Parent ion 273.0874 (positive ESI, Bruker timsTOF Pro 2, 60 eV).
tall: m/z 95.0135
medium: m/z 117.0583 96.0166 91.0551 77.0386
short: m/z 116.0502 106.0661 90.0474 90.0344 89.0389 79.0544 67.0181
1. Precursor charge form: [M+H]+
2. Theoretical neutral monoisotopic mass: 272.0797
3. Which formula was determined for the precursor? C14H13N2O4+
4. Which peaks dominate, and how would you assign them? 117.0583 C8H7N+; 116.0502 C8H6N+; 106.0661 C7H8N+; 95.0135 C5H3O2+; 77.0386 C6H5+
5. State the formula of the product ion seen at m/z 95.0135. C5H3O2+
6. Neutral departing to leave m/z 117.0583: C6H6NO4
7. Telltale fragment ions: 77.0386 = phenyl
8. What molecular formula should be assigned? C14H12N2O4
9. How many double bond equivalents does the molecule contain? 10
10. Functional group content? amide, carbamate, benzene ring, furan
11. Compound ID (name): N-[3-(2-oxo-1,3-oxazolidin-3-yl)phenyl]furan-2-carboxamide
12. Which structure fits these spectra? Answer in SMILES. O=C(Nc1cccc(N2CCOC2=O)c1)c1ccco1
